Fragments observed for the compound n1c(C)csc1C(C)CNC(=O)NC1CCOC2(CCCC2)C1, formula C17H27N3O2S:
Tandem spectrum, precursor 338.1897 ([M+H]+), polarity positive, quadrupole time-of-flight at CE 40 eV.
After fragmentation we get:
Abundant (30-100%): m/z 183.060 [C8H11N2OS+]; 140.054 [C7H10NS+]; 128.054 [C6H10NS+]
Less abundant (5-30%): m/z 157.080 [C7H13N2S+]; 127.046 [C6H9NS+]; 185.056
Low abundance (0-5%): m/z 112.022 [C5H6NS+]; 142.050; 93.071 [C7H9+]; 95.087 [C7H11+]; 74.060 [C3H8NO+]; 121.102 [C9H13+]; 79.055 [C6H7+]
Ion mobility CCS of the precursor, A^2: 187.2
